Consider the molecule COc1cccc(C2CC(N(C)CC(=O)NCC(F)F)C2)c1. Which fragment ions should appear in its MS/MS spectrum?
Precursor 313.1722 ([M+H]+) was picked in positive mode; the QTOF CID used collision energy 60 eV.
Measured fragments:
77.039:0.32
91.055:1.00 <C7H7+>
103.055:0.61 <C8H7+>
105.070:0.18
107.050:0.12
115.055:0.26
116.062:0.19 <C9H8+>
117.070:0.28 <C9H9+>
121.065:0.68 <C8H9O+>
127.055:0.26 <C10H7+>
128.062:0.56 <C10H8+>
129.070:0.32 <C10H9+>
130.077:0.09 <C10H10+>
131.050:0.96 <C9H7O+>
145.065:0.26 <C10H9O+>
146.073:0.49 <C10H10O+>
